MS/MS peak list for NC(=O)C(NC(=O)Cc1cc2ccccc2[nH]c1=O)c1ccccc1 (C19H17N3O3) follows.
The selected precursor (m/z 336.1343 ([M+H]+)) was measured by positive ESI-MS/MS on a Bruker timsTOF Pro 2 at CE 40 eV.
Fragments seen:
S (> 30 %)	106.065 [C7H8N+], 158.060 [C10H8NO+]
M (5–30 %)	130.065 [C9H8N+], 186.055 [C11H8NO2+]
W (≤ 5 %)	79.054 [C6H7+], 134.060 [C8H8NO+]
CCS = 182.2
